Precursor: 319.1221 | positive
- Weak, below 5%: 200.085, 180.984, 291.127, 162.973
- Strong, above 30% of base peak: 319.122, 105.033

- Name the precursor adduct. [M+H]+
- Top-ranked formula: C15H18N4O2S
- Any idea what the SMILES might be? c1ccccc1C(=O)CSc1nnc(C(C)(C)C)c(=O)n1N
- MS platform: Orbitrap ID-X
- Collision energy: NCE 20
